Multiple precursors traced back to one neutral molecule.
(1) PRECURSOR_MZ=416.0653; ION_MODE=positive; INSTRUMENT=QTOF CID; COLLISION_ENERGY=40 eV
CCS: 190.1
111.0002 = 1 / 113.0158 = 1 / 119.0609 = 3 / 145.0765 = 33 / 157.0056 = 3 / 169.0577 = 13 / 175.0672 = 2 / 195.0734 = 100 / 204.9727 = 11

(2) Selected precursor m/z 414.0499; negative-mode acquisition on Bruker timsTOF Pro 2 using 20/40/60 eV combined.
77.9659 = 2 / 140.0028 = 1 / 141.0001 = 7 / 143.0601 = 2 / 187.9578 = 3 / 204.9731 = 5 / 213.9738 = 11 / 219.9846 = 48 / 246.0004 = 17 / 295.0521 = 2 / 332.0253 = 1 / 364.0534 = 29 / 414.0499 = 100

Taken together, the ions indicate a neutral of 415.0580 from 416.0653 as [M+H]+; 415.0572 from 414.0499 as [M-H]-.
1. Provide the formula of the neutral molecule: C17H16ClF2N3O3S
2. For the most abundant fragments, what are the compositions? from the [M-H]- precursor, 364.0534 C16H15ClN3O3S-; 219.9846 C7H7ClNO3S-; 213.9738 C8H5ClNO2S-; 204.9731 C7H6ClO3S-; 187.9578 C6H3ClNO2S-
3. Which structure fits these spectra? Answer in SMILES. c1(Cl)ccc(S(=O)(=O)NC(C)c2nc3ccccc3n2C(F)F)c(OC)c1
